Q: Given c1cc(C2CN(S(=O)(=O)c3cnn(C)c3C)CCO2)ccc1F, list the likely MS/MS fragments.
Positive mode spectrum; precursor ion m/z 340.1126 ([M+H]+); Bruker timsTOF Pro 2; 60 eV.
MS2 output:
95.0298,14 "C6H4F+" | 95.0611,100 | 96.0687,96 "C5H8N2+" | 97.0763,15 "C5H9N2+" | 103.0552,17 | 109.0456,69 "C7H6F+" | 115.0554,14 | 133.0457,21 "C9H6F+" | 135.0486,27 | 146.0537,14 | 148.0559,59 "C9H7FN+" | 150.0722,36 "C9H9FN+"
